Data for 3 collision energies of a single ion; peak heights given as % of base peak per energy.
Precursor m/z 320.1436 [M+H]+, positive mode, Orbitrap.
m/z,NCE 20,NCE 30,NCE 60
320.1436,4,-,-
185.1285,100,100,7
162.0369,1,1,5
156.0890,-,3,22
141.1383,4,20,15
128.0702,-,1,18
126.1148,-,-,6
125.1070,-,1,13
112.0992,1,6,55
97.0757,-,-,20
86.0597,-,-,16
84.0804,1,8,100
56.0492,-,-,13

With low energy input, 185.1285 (C9H17N2O2+) is the prominent product ion; with high energy input, 84.0804 (C5H10N+) is.
{"fragments": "185.1285 C9H17N2O2+; 156.0890 C7H12N2O2+; 141.1383 C8H17N2+; 128.0702 C6H10NO2+; 125.1070 C7H13N2+; 112.0992 C6H12N2+; 97.0757 C5H9N2+; 86.0597 C4H8NO+", "formula": "C16H21N3O2S", "smiles": "CC(c1nc2ccccc2s1)N1CCN(CCC(=O)O)CC1"}
